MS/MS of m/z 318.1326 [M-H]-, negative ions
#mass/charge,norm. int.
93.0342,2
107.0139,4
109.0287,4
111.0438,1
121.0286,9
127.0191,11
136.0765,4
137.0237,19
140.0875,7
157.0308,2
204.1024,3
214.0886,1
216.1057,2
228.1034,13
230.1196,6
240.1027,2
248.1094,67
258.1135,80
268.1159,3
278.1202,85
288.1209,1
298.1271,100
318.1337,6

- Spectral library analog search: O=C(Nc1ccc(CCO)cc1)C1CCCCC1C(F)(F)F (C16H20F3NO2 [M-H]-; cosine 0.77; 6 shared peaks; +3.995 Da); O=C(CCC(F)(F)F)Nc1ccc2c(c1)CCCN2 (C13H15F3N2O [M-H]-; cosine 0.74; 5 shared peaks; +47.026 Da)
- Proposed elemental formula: C15H20F3NO3
- Which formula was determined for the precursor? C15H19F3NO3-
- Which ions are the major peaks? 298.1271 C15H18F2NO3-; 278.1202 C15H17FNO3-; 258.1135 C15H16NO3-; 248.1094 C14H15FNO2-; 140.0875 C8H11FN-; 137.0237 C7H5O3-; 121.0286 C7H5O2-; 107.0139 C6H3O2-
- Output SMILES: N(C(=O)c1oc(CO)cc1C)C1CCCCC1CC(F)(F)F
- MS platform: Bruker timsTOF Pro 2
- Which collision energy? 20 eV
- Collision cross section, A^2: 174.3
